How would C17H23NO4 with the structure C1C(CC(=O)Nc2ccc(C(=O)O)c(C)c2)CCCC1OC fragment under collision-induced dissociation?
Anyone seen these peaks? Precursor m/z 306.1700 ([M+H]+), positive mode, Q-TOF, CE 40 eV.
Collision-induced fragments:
95.0860: 100 <C7H11+>, 81.0703: 74 <C6H9+>, 150.0559: 71 <C8H8NO2+>, 178.0506: 63 <C9H8NO3+>, 135.0457: 59 <C8H7O2+>, 79.0548: 28 <C6H7+>, 108.0815: 28 <C7H10N+>, 134.0608: 23 <C8H8NO+>, 232.1341: 23 <C14H18NO2+>, 122.0606: 15 <C7H8NO+>, 123.0814: 13 <C8H11O+>, 77.0392: 13 <C6H5+>
